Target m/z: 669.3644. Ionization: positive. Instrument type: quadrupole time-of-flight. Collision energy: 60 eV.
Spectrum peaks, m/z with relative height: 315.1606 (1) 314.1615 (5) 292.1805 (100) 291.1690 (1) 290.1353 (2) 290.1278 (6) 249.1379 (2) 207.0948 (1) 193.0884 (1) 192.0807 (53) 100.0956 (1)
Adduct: [2M+H]+. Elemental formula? C20H22N4O. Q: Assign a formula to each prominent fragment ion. 292.1805 C19H22N3+, 290.1278 C18H16N3O+, 192.0807 C14H10N+. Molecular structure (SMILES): N#Cc1ccccc1-c1ccc(CN2CCCN(C(N)=O)CC2)cc1.
